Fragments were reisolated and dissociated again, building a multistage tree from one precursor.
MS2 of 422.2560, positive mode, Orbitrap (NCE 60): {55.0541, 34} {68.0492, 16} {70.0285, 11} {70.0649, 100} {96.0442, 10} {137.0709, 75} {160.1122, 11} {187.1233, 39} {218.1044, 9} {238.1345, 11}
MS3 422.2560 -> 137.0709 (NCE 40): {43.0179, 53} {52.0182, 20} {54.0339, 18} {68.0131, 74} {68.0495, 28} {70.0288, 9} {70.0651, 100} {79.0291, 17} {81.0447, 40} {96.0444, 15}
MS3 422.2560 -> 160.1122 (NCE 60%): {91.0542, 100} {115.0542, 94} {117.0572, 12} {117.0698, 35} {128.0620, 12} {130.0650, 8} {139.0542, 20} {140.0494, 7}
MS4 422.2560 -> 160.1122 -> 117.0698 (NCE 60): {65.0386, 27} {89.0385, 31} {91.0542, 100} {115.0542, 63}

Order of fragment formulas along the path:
C24H32N5O2+ -(C13H18N4O2)-> C11H14N+ -(C2H5N)-> C9H9+
- Adduct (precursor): [M+H]+
- Molecular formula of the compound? C24H31N5O2
- Structure, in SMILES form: OC1CCN(c2cc(C(=O)NCC3CC3)nc(N3CCCC(c4ccccc4)C3)n2)C1
